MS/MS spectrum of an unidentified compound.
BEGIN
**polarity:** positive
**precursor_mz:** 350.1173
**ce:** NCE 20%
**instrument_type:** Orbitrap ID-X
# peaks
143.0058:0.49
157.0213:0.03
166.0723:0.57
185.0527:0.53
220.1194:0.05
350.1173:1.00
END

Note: [M+H]+ assumed; M = 350.1173 - 1.0073 = 349.1100 Da.
Elemental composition C16H17ClFN5O (-1.6 ppm, RDBE 10), picked from 45 formulas within 5 ppm.
Assigned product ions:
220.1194 C10H14N5O+, loss of C6H4ClF
185.0527 C10H11ClF+, loss of C6H7N5O
166.0723 C6H8N5O+, loss of C10H10ClF
143.0058 C7H5ClF+, loss of C9H13N5O
Annotation: c1cc(Cl)cc(F)c1C(Nc1nc2c(cnn2C)c(=O)[nH]1)C(C)C, C16H17ClFN5O
